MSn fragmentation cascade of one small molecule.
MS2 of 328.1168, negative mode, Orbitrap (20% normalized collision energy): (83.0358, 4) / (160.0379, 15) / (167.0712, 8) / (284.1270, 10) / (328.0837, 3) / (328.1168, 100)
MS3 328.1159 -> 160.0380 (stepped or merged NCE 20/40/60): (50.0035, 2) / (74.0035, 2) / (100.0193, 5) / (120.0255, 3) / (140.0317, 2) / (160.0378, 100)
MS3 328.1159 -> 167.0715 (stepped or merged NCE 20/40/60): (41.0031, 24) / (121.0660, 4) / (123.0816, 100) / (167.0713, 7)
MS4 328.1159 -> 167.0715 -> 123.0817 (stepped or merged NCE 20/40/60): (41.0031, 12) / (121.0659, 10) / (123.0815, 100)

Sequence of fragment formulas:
C16H17F3NO3- -(C9H12O3)-> C7H5F3N-
C16H17F3NO3- -(C7H6F3N)-> C9H11O3- -(CO2)-> C8H11O-
Q: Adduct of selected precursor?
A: [M-H]-
Q: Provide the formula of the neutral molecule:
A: C16H18F3NO3
Q: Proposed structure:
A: O=C(O)CC1(CC(=O)Nc2ccc(C(F)(F)F)cc2)CCCC1
